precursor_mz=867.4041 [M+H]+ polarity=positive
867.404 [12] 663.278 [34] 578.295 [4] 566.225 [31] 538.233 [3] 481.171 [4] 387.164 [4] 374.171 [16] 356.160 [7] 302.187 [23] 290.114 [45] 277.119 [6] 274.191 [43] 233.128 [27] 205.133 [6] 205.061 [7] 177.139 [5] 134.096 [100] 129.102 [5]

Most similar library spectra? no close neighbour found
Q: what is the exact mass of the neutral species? 866.3963
Formula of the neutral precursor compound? C45H54N8O10
What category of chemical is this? Peptidomimetics / Depsipeptides
Which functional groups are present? lactone; amide; lactam; ketone; aniline nitrogen; benzene ring; pyridine
Write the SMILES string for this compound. CCC1NC(=O)C(NC(=O)c2ncccc2O)C(C)OC(=O)C(c2ccccc2)NC(=O)C2CC(=O)CCN2C(=O)C(Cc2ccc(N(C)C)cc2)N(C)C(=O)C2CCCN2C1=O
Which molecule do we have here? Pristinamycin IA
Anyone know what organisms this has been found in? Streptomyces pristinaespiralis, Streptomyces virginiae
Instrument: Orbitrap ID-X
Which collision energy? 20% (normalized)
